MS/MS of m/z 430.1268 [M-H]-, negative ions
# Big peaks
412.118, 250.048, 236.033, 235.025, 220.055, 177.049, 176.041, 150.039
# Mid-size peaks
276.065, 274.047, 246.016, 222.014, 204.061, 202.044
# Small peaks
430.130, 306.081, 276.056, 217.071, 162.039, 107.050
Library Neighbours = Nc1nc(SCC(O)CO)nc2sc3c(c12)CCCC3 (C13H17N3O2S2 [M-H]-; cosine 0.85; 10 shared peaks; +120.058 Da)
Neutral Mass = 431.1337
Candidate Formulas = C21H25N3O3S2 (+0.8 ppm), C22H15F2N7O (+8.0 ppm), C17H29Cl2F2N3OS (-8.3 ppm), C20H24F3NO4S (-8.7 ppm), C14H23F6NO7 (-8.8 ppm); 203 CHNOPSFCl formulas within 10 ppm
Formula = C21H25N3O3S2
Neutral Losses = H2O (water) to 412.118
Smiles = COc1ccc(COCC(O)CSc2nc(N)c3c4c(sc3n2)CCCC4)cc1
Instrument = Bruker timsTOF Pro 2
Collision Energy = 40 eV
Ccs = 200.9
